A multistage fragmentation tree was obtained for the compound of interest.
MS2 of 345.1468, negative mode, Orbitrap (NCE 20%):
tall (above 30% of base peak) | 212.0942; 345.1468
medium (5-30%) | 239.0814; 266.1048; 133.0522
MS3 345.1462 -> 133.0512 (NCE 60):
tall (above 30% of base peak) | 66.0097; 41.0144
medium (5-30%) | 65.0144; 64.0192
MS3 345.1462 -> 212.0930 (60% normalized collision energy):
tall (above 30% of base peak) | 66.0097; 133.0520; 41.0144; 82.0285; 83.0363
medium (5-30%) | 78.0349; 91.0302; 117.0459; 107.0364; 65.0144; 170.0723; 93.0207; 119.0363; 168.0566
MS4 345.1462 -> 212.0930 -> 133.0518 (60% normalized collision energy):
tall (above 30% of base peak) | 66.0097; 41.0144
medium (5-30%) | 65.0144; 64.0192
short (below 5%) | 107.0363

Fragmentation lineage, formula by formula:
C19H17N6O- -(C13H12N2O)-> C6H5N4-
C19H17N6O- -(C8H7NO)-> C11H10N5- -(C5H5N)-> C6H5N4-
What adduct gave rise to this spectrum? [M-H]-. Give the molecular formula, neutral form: C19H18N6O. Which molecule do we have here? 5-methyl-N-(2-methylphenyl)-7-(pyridin-3-yl)-4,7-dihydro[1,2,4]triazolo[1,5-a]pyrimidine-6-carboxamide. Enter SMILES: c1ncccc1C1C(C(=O)Nc2ccccc2C)=C(C)Nc2ncnn21.
